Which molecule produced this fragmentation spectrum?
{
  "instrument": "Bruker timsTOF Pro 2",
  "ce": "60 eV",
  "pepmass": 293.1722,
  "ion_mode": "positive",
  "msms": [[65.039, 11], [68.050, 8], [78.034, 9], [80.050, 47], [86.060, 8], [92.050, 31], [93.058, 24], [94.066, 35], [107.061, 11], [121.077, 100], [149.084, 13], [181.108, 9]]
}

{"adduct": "[M+H]+", "formula": "C13H20N6O2", "groups": "methoxy; tertiary amine; pyrrolidine", "smiles": "CCCc1noc(CN2CC(OC)C(c3c[nH]nn3)C2)n1"}
